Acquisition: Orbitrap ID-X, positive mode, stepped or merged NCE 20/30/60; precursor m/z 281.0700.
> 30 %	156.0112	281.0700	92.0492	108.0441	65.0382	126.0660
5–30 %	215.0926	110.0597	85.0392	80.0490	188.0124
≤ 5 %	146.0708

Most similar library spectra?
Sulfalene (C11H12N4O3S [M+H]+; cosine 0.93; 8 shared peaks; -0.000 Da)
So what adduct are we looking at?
[M+H]+
What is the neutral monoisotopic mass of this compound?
280.0630
Formula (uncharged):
C11H12N4O3S
Structure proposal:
c1(OC)cc(NS(=O)(=O)c2ccc(N)cc2)ncn1
Proposed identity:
sulfamonomethoxine
